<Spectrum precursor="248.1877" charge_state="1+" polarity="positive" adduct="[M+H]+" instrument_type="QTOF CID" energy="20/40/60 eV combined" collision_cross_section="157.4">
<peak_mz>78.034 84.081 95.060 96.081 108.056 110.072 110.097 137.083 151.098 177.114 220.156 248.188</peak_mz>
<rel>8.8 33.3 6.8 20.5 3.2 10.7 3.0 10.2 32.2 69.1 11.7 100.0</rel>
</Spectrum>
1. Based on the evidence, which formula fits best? C13H21N5
2. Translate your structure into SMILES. Cc1nnc(N2CCC(N3CCCC3)C2)nc1C
3. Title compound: 1'-(5,6-dimethyl-1,2,4-triazin-3-yl)-1,3'-bipyrrolidine
